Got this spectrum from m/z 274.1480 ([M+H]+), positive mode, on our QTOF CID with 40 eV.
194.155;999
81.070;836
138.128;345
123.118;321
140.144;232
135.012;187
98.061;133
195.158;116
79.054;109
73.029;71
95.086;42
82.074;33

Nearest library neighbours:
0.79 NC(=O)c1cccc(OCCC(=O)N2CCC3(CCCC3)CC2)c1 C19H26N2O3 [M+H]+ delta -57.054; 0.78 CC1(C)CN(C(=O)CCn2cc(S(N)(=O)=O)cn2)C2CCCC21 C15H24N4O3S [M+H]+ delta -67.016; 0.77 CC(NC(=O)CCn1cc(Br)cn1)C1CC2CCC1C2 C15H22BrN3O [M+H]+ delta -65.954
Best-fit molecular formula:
C13H23NO3S
Determine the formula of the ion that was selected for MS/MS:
C13H24NO3S+
Major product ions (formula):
194.155 C12H20NO+, 140.144 C9H18N+, 138.128 C9H16N+, 135.012 C4H7O3S+, 123.118 C9H15+, 98.061 C5H8NO+, 81.070 C6H9+, 79.054 C6H7+
Which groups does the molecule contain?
amide, sulfone, pyrrolidine
Proper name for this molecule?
3-methanesulfonyl-1-(2-methyl-octahydro-1H-indol-1-yl)propan-1-one
SMILES:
CC1CC2CCCCC2N1C(=O)CCS(C)(=O)=O
